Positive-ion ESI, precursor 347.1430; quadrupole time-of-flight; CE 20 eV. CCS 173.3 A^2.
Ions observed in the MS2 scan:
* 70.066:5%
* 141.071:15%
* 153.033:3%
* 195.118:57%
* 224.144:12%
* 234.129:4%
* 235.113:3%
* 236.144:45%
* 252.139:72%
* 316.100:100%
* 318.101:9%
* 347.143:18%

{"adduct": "[M+H]+", "neutral_mass": "346.1351", "formula": "C18H22N2O3S", "fragments": "316.100 C17H18NO3S+, 252.139 C17H18NO+, 236.144 C17H18N+, 195.118 C15H15+, 141.071 C11H9+", "diagnostic_ions": "70.066 = pyrrolinium (proline/pyrrolidine immonium)", "name": "N-methyl-2-{2-[(naphthalen-2-yl)methyl]pyrrolidin-1-yl}-2-oxoethane-1-sulfonamide", "smiles": "c1c(CC2CCCN2C(=O)CS(=O)(=O)NC)ccc2ccccc12"}
